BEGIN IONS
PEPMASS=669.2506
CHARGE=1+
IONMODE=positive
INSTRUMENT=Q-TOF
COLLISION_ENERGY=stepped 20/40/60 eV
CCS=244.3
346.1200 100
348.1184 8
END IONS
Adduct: [2M+Na]+
Formula: C15H21N3O3S
